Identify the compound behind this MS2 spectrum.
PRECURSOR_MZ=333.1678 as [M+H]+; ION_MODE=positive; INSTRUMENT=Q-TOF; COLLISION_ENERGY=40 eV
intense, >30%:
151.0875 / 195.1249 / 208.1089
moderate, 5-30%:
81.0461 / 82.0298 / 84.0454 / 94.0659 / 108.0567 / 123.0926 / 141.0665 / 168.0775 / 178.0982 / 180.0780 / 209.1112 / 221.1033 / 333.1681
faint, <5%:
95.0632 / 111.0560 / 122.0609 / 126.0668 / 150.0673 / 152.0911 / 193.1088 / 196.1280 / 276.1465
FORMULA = C15H20N6O3
SMILES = Cn1c(N2CCC(NC(=O)Cn3cccn3)C2)cc(=O)n(C)c1=O
